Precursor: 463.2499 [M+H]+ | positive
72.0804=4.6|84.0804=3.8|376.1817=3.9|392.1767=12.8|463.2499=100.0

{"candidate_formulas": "C20H41Cl2FN2O4 (-0.3 ppm), C19H41ClF2N4S2 (-0.6 ppm), C27H31FN4O2 (-1.0 ppm), C20H36F2N6S2 (+3.3 ppm); 77 CHNOPSFCl formulas within 5 ppm", "formula": "C27H31FN4O2", "fragments": "392.1767 C23H23FN3O2+, 376.1817 C23H23FN3O+, 72.0804 C4H10N+", "smiles": "O=C(NCCN1CCCC1)c1cc(-c2ccc(CN3CCOCC3)cc2)nc2ccc(F)cc12", "instrument": "Orbitrap ID-X", "collision_energy": "NCE 20"}
